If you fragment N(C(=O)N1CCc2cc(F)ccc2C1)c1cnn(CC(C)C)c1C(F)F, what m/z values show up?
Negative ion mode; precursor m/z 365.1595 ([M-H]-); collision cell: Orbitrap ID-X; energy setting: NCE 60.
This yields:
abundant (30-100%) at m/z 160.0372,146.0404 [C9H5FN-],133.0275,121.0766 [C7H9N2-],64.0061 [C3N2-].
less abundant (5-30%) at m/z 239.0720 [C13H8FN4-],185.0505,163.0980 [C8H11N4-],159.0304,148.0562 [C9H7FN-],147.0306,134.0403 [C8H5FN-],133.0455 [C9H6F-],106.0278,65.0139 [C3HN2-],41.9981 [CNO-].
